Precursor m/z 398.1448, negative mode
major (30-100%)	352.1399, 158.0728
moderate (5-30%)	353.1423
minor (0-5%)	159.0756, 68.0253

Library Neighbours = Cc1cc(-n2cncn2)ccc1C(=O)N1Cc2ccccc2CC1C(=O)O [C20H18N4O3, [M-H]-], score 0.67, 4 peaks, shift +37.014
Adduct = [M+HCOO]-
Formula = C16H18F3N5O
Groups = amide; tertiary amine; benzene ring; pyrrolidine; trifluoromethyl
Smiles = O=C(Cc1ccc(-n2cnnc2)cc1)NC1CCN(CC(F)(F)F)C1
Name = 2-[4-(4H-1,2,4-triazol-4-yl)phenyl]-N-[1-(2,2,2-trifluoroethyl)pyrrolidin-3-yl]acetamide
Instrument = Bruker timsTOF Pro 2
Collision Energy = 20/40/60 eV combined
Ccs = 193.4
